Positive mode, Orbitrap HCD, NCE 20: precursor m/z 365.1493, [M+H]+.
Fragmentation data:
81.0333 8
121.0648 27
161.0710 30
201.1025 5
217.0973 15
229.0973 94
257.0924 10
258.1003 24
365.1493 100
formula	C21H20N2O4
name	N-(2-methyl-4-{[(4-methylphenoxy)acetyl]amino}phenyl)-2-furamide
smiles	Cc1ccc(OCC(=O)Nc2ccc(NC(=O)c3ccco3)c(C)c2)cc1
